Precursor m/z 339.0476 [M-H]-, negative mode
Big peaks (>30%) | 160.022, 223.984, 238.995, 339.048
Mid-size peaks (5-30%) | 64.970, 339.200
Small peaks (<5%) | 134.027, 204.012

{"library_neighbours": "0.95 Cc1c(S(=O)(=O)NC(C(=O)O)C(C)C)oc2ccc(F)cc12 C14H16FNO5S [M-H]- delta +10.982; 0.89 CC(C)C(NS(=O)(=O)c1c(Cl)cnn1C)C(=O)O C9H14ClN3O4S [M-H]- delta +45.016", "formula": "C14H16N2O4S2", "smiles": "CC(C)C(NS(=O)(=O)c1cnc(-c2ccccc2)s1)C(=O)O", "instrument": "Orbitrap ID-X", "collision_energy": "NCE 20"}
